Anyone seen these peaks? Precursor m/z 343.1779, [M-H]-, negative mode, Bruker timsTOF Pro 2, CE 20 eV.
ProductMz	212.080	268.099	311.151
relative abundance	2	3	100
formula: C18H24N4O3
smiles: c1(-c2cc(C)cc(C)c2)cc(NC(=O)C(NC(=O)OC)C(C)C)[nH]n1
